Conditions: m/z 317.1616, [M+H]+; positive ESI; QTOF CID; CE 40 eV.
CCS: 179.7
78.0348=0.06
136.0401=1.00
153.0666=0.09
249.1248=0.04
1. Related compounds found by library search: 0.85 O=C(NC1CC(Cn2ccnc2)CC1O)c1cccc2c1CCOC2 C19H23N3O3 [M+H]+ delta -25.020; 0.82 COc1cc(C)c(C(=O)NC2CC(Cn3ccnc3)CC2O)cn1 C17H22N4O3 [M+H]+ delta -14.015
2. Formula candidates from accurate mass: C16H20N4O3 (+2.5 ppm), C14H25N2O4P (-2.8 ppm), C11H26F2N4S2 (-7.5 ppm); 36 CHNOPSFCl formulas within 10 ppm
3. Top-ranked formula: C16H20N4O3
4. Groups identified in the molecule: amide; alcohol; methoxy; pyridine; imidazole
5. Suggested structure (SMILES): c1nccc(OC)c1C(=O)NC1CC(Cn2ccnc2)CC1O
